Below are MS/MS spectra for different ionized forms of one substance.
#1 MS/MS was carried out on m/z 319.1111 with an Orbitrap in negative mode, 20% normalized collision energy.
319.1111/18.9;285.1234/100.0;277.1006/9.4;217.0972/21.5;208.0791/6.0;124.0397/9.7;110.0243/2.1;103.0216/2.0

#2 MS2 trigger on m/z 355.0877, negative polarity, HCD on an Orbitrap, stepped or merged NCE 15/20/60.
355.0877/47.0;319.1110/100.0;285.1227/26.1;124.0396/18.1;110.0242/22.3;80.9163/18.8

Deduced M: 320.1184 from 319.1111 as [M-H]-; 320.1183 from 355.0877 as [M+Cl]-.
Elemental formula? C16H20N2O3S. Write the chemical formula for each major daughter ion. from the [M-H]- precursor, 285.1234 C16H17N2O3-, 277.1006 C14H17N2O2S-, 217.0972 C12H13N2O2-, 124.0397 C6H6NO2-. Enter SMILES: Cc1cc(C)c(NC(=O)CN2C(=O)CSC(C)C2=O)c(C)c1.
